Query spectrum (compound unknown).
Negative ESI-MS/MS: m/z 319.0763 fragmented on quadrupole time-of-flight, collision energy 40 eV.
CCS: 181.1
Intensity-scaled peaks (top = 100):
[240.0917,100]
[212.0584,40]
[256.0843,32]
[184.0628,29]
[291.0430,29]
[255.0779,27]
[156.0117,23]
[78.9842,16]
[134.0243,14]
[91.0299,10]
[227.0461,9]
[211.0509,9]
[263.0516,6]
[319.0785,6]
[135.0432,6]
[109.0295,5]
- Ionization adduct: [M-H]-
- What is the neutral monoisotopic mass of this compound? 320.0831
- Write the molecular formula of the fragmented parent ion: C15H15N2O4S-
- Give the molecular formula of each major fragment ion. 291.0430 C13H11N2O4S-; 240.0917 C14H12N2O2-; 212.0584 C12H8N2O2-; 211.0509 C12H7N2O2-; 156.0117 C6H6NO2S-; 134.0243 C7H4NO2-; 91.0299 C5H3N2-; 78.9842 CH3O2S-
- m/z 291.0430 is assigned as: C13H11N2O4S-
- Losses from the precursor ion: C2H4 (ethylene) to 291.0430
- What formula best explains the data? C15H16N2O4S
- What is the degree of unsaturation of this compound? 9
- Anyone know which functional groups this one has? aniline nitrogen; benzene ring; pyridine
- Output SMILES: CS(=O)(=O)c1ccc(NCc2ccc3c(c2)OCCO3)cn1
- Identified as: N-[(2,3-dihydro-1,4-benzodioxin-6-yl)methyl]-6-methanesulfonylpyridin-3-amine
